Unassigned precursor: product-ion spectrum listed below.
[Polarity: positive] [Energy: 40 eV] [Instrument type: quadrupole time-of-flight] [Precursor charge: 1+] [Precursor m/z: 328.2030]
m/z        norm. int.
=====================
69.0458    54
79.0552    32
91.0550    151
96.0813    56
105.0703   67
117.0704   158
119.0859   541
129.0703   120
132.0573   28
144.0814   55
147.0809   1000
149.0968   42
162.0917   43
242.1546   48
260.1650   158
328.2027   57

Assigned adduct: [M+H]+. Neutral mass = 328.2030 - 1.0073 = 327.1957 Da.
Candidates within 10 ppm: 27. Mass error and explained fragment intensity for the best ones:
C16H26FN3O3 -0.3 ppm, 83%
C19H25N3O2 +3.2 ppm, 97%
C14H26ClN7 +5.8 ppm, 89%
C12H22FN9O +7.9 ppm, 98%
Result: C19H25N3O2 (+3.2 ppm, RDBE 9). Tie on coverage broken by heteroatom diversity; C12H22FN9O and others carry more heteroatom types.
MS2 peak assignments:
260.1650 C16H22NO2+, loss of C3H4N2
147.0809 C10H11O+, loss of C9H15N3O
129.0703 C10H9+, loss of C9H17N3O2
119.0859 C9H11+, loss of C10H15N3O2
117.0704 C9H9+, loss of C10H17N3O2
105.0703 C8H9+, loss of C11H17N3O2
91.0550 C7H7+, loss of C12H19N3O2; benzyl/tropylium
Note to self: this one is OC1CC(Cn2ccnc2)CC1NCc1cccc2c1COCC2, C19H25N3O2.
